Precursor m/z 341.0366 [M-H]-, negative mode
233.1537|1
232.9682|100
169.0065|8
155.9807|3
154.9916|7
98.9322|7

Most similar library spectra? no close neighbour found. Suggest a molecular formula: C14H15ClN2O4S. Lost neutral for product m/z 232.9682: C6H8N2. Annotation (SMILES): CC1(C)CC1(C#N)NS(=O)(=O)c1cc2c(cc1Cl)OCCO2. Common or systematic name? 7-chloro-N-(1-cyano-2,2-dimethylcyclopropyl)-2,3-dihydro-1,4-benzodioxine-6-sulfonamide. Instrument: Bruker timsTOF Pro 2. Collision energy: 40 eV. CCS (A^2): 250.8.
